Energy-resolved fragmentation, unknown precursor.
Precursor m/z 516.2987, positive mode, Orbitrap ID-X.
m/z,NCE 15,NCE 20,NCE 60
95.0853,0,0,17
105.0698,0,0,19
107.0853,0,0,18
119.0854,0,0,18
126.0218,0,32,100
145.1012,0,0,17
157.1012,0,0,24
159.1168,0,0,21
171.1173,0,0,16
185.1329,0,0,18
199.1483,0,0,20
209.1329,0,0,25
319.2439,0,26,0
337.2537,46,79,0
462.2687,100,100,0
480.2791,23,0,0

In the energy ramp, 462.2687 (C26H40NO4S+) starts as the base peak and 126.0218 (C2H8NO3S+) ends as it.
Adduct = [M+H]+
Formula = C26H45NO7S
Class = Lipids and lipid-like molecules / Steroids and steroid derivatives
Np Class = Terpenoids / Steroids
Smiles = OC1CC2C(C(O)CC3CC(O)CCC32C)C2CCC(C(C)CCC(=O)NCCS(=O)(=O)O)C12C
